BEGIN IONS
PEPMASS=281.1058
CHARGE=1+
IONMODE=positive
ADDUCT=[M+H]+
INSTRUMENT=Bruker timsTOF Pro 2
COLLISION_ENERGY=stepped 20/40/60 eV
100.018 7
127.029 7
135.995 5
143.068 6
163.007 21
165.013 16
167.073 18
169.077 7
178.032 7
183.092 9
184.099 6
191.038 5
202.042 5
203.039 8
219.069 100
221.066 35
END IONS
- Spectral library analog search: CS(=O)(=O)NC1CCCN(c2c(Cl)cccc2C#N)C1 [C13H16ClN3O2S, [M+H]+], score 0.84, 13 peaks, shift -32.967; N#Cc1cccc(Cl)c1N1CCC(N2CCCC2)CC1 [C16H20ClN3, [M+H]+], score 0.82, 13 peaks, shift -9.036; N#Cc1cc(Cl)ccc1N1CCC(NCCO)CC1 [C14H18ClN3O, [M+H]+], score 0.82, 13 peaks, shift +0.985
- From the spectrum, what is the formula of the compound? C14H17ClN2O2
- Groups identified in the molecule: alcohol, aniline nitrogen, nitrile, benzene ring, piperidine, aryl chloride
- Elucidated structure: N#Cc1cccc(Cl)c1N1CCCC(OCCO)C1
